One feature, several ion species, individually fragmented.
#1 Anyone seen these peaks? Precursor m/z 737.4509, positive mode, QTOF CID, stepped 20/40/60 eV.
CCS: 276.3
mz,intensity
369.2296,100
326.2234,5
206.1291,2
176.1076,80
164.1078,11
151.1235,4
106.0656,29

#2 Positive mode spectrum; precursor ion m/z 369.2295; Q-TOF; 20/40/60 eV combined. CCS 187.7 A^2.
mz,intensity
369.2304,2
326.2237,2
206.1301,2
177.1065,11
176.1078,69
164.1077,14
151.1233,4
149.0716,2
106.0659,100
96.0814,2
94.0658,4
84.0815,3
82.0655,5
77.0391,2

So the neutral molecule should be 368.2218 from 737.4509 as [2M+H]+; 368.2222 from 369.2295 as [M+H]+.
Formula	C21H28N4O2
Fragments	from the [M+H]+ precursor, 176.1078 C11H14NO+; 164.1077 C10H14NO+; 151.1233 C9H15N2+; 106.0659 C7H8N+; 82.0655 C5H8N+
Smiles	CC(C)C(=O)Nc1ccc(CNC(=O)N2CCC(n3cccc3)CC2)cc1
Name	N-{[4-(2-methylpropanamido)phenyl]methyl}-4-(1H-pyrrol-1-yl)piperidine-1-carboxamide
